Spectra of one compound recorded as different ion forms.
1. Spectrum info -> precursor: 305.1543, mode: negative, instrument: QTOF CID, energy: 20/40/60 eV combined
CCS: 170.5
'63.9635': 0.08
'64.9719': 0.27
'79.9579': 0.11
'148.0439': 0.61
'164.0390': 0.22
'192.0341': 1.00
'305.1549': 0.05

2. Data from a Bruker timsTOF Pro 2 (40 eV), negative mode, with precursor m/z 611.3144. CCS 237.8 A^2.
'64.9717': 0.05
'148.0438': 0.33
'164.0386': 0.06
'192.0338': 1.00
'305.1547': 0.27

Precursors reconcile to 306.1616 from 305.1543 as [M-H]-, 306.1608 from 611.3144 as [2M-H]-.
So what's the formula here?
C13H26N2O4S
Peak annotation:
from the [M-H]- precursor, 192.0341 C6H10NO4S-; 164.0390 C5H10NO3S-; 148.0439 C5H10NO2S-; 79.9579 O3S-; 64.9719 HO2S-
Structure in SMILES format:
CCC(C)C(NS(=O)(=O)N(C)C1CCCCC1)C(=O)O
